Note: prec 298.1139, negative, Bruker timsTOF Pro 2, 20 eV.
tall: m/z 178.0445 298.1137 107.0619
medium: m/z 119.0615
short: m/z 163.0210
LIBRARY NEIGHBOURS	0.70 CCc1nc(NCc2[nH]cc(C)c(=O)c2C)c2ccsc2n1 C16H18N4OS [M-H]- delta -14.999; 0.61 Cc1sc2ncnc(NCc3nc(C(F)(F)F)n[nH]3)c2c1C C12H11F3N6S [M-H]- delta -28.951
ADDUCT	[M-H]-
CANDIDATE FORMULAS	C15H17N5S (+2.4 ppm), C13H24Cl2FNO (-2.4 ppm), C9H19F2N5O2S (-5.3 ppm); 30 CHNOPSFCl formulas within 10 ppm
FORMULA	C15H17N5S
SMILES	CCc1cc2c(N3CCCC3c3ccn[nH]3)ncnc2s1
